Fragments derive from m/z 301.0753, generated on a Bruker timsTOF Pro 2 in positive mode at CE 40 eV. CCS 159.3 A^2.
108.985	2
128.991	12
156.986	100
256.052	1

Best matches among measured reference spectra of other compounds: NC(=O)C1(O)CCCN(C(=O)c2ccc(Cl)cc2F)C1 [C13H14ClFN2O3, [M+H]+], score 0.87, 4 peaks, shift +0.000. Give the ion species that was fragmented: [M+H]+. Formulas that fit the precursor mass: C13H14ClFN2O3 (+1.1 ppm), C11H10F2N4O4 (+3.4 ppm), C19H9FN2O (-6.2 ppm), C10H14F2O8 (+7.8 ppm); 51 CHNOPSFCl formulas within 10 ppm. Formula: C13H14ClFN2O3. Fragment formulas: 156.986 C7H3ClFO+, 128.991 C6H3ClF+. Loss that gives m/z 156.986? C6H12N2O2. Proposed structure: NC(=O)C1(O)CCCN(C(=O)c2ccc(F)cc2Cl)C1. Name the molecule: 1-(2-chloro-4-fluorobenzoyl)-3-hydroxypiperidine-3-carboxamide.
